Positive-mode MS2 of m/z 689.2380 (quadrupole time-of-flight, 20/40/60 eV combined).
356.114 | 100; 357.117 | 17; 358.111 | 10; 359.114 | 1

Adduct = [2M+Na]+
Formula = C17H20ClN3O2
Precursor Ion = C34H40Cl2N6NaO4+
